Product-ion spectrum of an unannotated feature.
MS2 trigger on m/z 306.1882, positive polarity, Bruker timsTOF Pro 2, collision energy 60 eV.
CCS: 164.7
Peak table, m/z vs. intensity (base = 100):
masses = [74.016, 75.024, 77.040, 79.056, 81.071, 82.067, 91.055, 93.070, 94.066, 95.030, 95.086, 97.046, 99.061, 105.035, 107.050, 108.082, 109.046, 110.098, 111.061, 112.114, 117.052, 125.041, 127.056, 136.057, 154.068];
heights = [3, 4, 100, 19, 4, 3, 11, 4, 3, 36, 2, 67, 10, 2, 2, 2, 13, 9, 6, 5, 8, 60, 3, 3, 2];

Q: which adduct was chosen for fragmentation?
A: [M+H]+
Q: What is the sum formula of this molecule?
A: C15H25F2NO3
Q: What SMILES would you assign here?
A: COCC1CCCCN(C(=O)C(F)(F)C2(O)CCCC2)C1
